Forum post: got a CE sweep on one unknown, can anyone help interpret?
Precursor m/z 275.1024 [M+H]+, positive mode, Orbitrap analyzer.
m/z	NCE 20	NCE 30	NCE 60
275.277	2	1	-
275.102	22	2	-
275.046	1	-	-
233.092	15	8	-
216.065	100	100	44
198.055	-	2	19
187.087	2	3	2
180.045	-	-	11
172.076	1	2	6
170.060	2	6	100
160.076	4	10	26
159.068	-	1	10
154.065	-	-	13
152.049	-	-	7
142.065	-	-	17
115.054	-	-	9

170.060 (C11H8NO+) becomes the base peak at high energy, while 216.065 (C12H10NO3+) holds that role at low energy.
FRAGMENTS: 233.092 C12H13N2O3+; 216.065 C12H10NO3+; 198.055 C12H8NO2+; 180.045 C12H6NO+; 170.060 C11H8NO+; 160.076 C10H10NO+; 154.065 C11H8N+; 142.065 C10H8N+
FORMULA: C14H14N2O4
SMILES: CC(=O)NC(Cc1cc(=O)[nH]c2ccccc12)C(=O)O
